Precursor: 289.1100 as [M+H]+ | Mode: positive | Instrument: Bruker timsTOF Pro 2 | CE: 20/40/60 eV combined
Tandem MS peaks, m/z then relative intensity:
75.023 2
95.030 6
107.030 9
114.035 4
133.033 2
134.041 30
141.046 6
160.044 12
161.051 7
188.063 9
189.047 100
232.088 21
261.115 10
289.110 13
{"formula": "C14H13FN4O2", "smiles": "O=C1CN(C(=O)c2ccn(-c3ccc(F)cc3)n2)CCN1", "name": "4-[1-(4-fluorophenyl)-1H-pyrazole-3-carbonyl]piperazin-2-one"}
